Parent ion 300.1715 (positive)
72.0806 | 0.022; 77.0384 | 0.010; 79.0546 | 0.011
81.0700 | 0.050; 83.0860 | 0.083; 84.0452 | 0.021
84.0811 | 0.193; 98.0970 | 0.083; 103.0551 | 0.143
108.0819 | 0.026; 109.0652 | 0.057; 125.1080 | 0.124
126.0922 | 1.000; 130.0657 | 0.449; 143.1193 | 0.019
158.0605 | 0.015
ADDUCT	[M+H]+
NEUTRAL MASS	299.1634
CANDIDATE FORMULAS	C9H23ClFN7O (+1.9 ppm), C15H26NO3P (-2.7 ppm), C17H21N3O2 (+2.8 ppm), C16H26ClNO2 (-3.3 ppm); 21 CHNOPSFCl formulas within 10 ppm
FORMULA	C17H21N3O2
FRAGMENTS	130.0657 C9H8N+; 126.0922 C7H12NO+; 84.0811 C5H10N+
DIAGNOSTIC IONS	84.0811 = tetrahydropyridinium (piperidine type)
SMILES	c1cccc(CC(=O)NC2CCC(=O)NC2(C)C)c1CC#N
INSTRUMENT	Bruker timsTOF Pro 2
COLLISION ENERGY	40 eV
CCS	162.1
